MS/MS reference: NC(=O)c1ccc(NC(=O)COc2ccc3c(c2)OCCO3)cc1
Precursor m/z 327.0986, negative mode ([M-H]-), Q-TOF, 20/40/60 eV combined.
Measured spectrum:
| m/z | rel. int. | ion |
|---|---|---|
| 95.015 | 29 | C5H3O2- |
| 123.009 | 100 | C6H3O3- |
| 135.056 | 10 | C7H7N2O- |
| 136.041 | 26 | C7H6NO2- |
| 151.040 | 27 | C8H7O3- |
| 241.061 | 13 |  |
| 269.092 | 35 | C15H13N2O3- |
| 327.099 | 56 | C17H15N2O5- |
